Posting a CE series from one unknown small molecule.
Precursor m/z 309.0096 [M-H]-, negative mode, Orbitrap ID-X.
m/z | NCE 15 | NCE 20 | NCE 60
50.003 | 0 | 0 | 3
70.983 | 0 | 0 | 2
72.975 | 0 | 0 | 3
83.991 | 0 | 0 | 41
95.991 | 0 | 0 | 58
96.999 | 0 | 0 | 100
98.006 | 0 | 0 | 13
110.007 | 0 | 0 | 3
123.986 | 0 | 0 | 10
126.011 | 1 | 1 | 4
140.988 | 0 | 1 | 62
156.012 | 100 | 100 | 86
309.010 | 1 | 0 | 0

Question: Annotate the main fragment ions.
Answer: 123.986 C5H2NOS-, 98.006 C4H4NS-, 96.999 C4H3NS-, 95.991 C4H2NS-
Question: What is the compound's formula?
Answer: C13H11ClN2O3S
Question: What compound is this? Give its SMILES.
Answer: COC(=O)c1sccc1NC(=O)Nc1ccc(Cl)cc1
